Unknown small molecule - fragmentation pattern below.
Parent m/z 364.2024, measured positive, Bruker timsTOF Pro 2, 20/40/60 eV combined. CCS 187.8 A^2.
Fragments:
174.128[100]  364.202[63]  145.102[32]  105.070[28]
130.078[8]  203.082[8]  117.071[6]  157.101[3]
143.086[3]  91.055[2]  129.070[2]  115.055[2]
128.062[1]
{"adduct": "[M+H]+", "formula": "C22H25N3O2", "smiles": "CCn1c(CN2CCC(c3ccccc3C)C2)nc2cc(C(=O)O)ccc21"}
